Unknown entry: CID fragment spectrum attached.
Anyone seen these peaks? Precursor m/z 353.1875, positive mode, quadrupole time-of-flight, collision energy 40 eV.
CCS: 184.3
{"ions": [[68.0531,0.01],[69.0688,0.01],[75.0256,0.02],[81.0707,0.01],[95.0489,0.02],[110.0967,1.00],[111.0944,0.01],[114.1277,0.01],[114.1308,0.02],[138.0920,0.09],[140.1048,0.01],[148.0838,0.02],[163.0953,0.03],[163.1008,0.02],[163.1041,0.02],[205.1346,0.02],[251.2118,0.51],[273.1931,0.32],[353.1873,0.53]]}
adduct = [M+Na]+
neutral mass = 330.1977
precursor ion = C16H30N2NaO3S+
fragments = 273.1931 C15H26N2NaO+; 251.2118 C15H27N2O+; 163.0953 C8H14NNaO+; 138.0920 C8H12NO+; 110.0967 C7H12N+
formula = C16H30N2O3S
rdbe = 3
groups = amide; tertiary amine; piperidine
smiles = C1(N(C)CC(=O)N2CC(C)CC(C)C2)CCCC1S(C)(=O)=O
